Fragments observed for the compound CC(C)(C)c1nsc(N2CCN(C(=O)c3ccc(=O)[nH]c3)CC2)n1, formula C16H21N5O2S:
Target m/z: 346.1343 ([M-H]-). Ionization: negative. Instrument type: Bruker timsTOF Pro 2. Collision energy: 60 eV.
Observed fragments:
STRONG [>30%]: 94.030 [C5H4NO-], 110.072, 231.086, 330.103 [C15H16N5O2S-] | MEDIUM [5-30%]: 93.022, 119.028, 132.032, 162.029, 225.116 [C10H17N4S-]
